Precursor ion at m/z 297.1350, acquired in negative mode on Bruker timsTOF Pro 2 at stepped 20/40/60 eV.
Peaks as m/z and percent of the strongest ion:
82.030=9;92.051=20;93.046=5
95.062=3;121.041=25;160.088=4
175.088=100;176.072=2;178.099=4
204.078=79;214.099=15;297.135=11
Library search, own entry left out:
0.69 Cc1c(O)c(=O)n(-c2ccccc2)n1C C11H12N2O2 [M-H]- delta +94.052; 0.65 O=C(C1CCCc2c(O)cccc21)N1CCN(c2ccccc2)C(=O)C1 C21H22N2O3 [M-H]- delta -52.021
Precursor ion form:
[M-H]-
Assigned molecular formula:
C16H18N4O2
Identify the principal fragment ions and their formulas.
204.078 C10H10N3O2-; 175.088 C10H11N2O-; 121.041 C6H5N2O-; 92.051 C6H6N-; 82.030 C4H4NO-
Does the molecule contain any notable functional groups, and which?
amide; lactam; benzene ring; piperazine; pyrazole
Please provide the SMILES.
Cc1cc(CC(=O)N2CCN(c3ccccc3)C(=O)C2)n[nH]1
